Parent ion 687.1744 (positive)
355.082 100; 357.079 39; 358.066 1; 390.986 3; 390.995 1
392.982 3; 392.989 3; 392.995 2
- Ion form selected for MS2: [2M+Na]+
- Neutral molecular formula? C17H17ClN2O3
- Which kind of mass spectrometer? Bruker timsTOF Pro 2
- Which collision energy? 40 eV
- Collision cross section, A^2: 248.9
